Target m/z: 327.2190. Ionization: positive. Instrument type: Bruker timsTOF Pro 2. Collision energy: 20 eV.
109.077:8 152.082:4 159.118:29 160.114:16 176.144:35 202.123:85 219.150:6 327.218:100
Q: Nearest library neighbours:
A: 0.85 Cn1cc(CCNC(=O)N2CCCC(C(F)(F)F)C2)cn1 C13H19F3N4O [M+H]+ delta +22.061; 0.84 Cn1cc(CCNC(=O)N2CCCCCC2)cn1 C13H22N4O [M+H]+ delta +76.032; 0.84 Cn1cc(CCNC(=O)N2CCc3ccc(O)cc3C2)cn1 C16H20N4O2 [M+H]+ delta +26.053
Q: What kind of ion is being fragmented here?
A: [M+H]+
Q: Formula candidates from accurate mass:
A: C17H31N2O2P (-1.8 ppm), C19H26N4O (+3.3 ppm), C15H31FO6 (+3.9 ppm), C16H30N4OS (-7.1 ppm), C13H31ClN4O3 (+10.0 ppm); 19 CHNOPSFCl formulas within 10 ppm
Q: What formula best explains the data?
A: C19H26N4O
Q: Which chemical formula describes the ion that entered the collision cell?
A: C19H27N4O+
Q: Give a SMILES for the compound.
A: CC(C)c1cccc2c1CCN(C(=O)NCCc1ccnn1C)C2
